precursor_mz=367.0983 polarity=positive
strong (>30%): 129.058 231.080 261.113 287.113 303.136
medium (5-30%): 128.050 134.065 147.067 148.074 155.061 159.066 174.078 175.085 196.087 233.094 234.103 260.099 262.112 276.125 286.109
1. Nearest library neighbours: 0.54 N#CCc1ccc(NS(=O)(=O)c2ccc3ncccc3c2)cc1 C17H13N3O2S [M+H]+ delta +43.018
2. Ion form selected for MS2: [M+H]+
3. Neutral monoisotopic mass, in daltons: 366.0899
4. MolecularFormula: C17H14N6O2S
5. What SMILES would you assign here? Cn1cc(-c2ccnc(NS(=O)(=O)c3cccc4cnccc34)n2)cn1
6. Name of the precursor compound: N-[4-(1-methyl-1H-pyrazol-4-yl)pyrimidin-2-yl]isoquinoline-5-sulfonamide
7. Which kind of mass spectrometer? Bruker timsTOF Pro 2
8. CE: 40 eV
9. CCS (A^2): 184.1
